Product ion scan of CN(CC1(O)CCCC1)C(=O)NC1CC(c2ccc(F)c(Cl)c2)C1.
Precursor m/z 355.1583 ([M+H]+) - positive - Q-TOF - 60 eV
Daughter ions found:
big peaks (> 30 %): 79.0551, 81.0707 [C6H9+], 112.1129 [C7H14N+], 143.0064 [C7H5ClF+], 147.0610 [C10H8F+], 148.0686 [C10H9F+]
mid-size peaks (5–30 %): 70.0662 [C4H8N+], 77.0396, 127.0550, 128.0620 [C10H8+], 133.0451 [C9H6F+], 146.0530 [C10H7F+]
small peaks (≤ 5 %): 97.0895 [C6H11N+], 115.0550
CCS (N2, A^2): 194.8
